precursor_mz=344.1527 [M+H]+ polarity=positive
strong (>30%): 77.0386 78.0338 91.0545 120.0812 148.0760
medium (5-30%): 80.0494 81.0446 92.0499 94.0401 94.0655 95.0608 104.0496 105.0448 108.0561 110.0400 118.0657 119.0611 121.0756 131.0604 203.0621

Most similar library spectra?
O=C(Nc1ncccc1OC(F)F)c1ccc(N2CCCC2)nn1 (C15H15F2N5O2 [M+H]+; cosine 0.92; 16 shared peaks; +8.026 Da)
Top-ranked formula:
C17H18FN5O2
Formula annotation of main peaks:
131.0604 C8H7N2+, 121.0756 C7H9N2+, 110.0400 C6H5FN+, 104.0496 C7H6N+, 94.0401 C4H4N3+, 92.0499 C6H6N+, 81.0446 C4H5N2+, 77.0386 C6H5+
Do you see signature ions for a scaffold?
77.0386 = phenyl
Which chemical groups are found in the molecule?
amide, benzene ring, pyrrolidine, aryl fluoride
Deduced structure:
CC(=O)Nc1ccc(F)c(NC(=O)c2ccc(N3CCCC3)nn2)c1
Which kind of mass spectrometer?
Bruker timsTOF Pro 2
Collision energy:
60 eV
CCS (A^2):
176.5
